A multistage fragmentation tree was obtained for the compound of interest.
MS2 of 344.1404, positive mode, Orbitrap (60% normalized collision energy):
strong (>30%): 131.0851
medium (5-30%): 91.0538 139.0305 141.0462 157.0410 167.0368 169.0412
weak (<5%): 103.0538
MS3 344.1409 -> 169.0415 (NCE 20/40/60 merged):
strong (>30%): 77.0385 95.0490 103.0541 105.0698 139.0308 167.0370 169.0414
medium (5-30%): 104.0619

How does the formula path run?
C20H23ClNO2+ -(C11H13NO)-> C9H10ClO+
Q: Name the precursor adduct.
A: [M+H]+
Q: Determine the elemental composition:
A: C20H22ClNO2
Q: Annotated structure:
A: Cc1cc(OCC(=O)NC2CCCc3ccccc32)cc(C)c1Cl
